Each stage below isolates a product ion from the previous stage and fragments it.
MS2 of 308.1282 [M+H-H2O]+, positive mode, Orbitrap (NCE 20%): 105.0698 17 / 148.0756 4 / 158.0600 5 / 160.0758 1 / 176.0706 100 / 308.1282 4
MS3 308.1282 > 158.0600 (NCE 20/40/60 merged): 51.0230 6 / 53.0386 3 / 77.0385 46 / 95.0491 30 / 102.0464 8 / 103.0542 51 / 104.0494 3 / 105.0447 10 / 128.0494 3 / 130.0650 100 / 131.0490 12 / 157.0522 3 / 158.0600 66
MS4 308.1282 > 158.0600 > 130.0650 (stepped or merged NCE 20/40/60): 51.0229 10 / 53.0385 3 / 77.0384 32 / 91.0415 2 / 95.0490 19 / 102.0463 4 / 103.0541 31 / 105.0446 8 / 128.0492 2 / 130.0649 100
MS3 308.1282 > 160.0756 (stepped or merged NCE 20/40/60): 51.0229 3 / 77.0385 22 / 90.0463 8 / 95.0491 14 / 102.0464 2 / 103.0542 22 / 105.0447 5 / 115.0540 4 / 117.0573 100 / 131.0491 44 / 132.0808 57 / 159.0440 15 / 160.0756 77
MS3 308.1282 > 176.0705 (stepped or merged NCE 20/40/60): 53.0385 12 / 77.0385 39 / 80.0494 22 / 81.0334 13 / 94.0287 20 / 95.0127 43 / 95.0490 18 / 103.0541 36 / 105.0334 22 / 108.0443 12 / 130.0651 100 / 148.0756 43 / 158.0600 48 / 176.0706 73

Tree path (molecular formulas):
C19H18NO3+ -(C9H10O2)-> C10H8NO+ -(CO)-> C9H8N+
C19H18NO3+ -(C9H8O2)-> C10H10NO+
C19H18NO3+ -(C9H8O)-> C10H10NO2+
Formula: C19H19NO4
Smiles: Cc1cccc(CC(=O)NCC(O)c2ccc(-c3ccco3)o2)c1
